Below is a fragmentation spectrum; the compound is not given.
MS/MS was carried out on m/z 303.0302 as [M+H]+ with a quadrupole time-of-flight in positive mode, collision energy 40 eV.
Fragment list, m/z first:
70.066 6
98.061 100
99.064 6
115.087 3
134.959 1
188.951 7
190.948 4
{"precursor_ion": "C12H13Cl2N2O3+", "diagnostic_ions": "70.066 = pyrrolinium (proline/pyrrolidine immonium)", "formula": "C12H12Cl2N2O3", "rdbe": "7", "groups": "amide, lactam, phenol, benzene ring, aryl chloride", "smiles": "CN1CC(NC(=O)c2cc(Cl)cc(Cl)c2O)CC1=O", "name": "3,5-dichloro-2-hydroxy-N-(1-methyl-5-oxopyrrolidin-3-yl)benzamide"}
